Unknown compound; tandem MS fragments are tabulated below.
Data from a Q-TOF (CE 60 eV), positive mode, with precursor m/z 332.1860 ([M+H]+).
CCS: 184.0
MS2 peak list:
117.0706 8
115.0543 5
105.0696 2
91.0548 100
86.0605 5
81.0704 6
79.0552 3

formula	C19H25NO4
smiles	O=C(O)CC1CN(C(=O)C2CCC(c3ccccc3)CC2)CCO1
name	2-[4-(4-phenylcyclohexanecarbonyl)morpholin-2-yl]acetic acid
